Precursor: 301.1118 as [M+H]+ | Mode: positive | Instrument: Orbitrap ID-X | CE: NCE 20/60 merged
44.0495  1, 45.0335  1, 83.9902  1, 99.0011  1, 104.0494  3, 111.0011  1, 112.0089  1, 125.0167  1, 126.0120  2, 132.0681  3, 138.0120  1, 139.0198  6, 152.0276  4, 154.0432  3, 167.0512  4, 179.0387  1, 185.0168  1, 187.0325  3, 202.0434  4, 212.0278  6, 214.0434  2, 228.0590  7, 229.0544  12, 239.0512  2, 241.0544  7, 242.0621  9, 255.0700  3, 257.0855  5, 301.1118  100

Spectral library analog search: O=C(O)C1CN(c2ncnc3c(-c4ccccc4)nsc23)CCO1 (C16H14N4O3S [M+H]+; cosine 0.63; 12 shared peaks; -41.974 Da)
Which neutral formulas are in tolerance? C9H15F3N4O4 (-0.1 ppm), C15H16N4OS (+0.1 ppm), C14H18ClFN2O2 (+1.5 ppm), C13H18FN2O3P (+2.1 ppm), C10H20O10 (-3.7 ppm); 19 CHNOPSFCl formulas within 5 ppm
Composition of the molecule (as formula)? C15H16N4OS
Which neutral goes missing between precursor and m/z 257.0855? C2H4O
Rings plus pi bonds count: 10
Inferred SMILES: CCN(CCO)c1ncnc2c(-c3ccccc3)nsc12
